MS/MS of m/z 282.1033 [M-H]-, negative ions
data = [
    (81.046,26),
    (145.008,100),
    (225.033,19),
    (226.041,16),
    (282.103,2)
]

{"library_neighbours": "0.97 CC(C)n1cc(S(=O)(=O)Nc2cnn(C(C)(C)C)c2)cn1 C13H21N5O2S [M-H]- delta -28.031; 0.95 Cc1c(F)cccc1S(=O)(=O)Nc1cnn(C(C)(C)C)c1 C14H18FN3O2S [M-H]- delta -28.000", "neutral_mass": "283.1103", "formula": "C11H17N5O2S", "precursor_ion": "C11H16N5O2S-", "name": "N-(1-tert-butyl-1H-pyrazol-4-yl)-1-methyl-1H-pyrazole-5-sulfonamide", "smiles": "Cn1nccc1S(=O)(=O)Nc1cnn(C(C)(C)C)c1", "instrument": "Bruker timsTOF Pro 2", "collision_energy": "40 eV", "ccs": "164.6"}
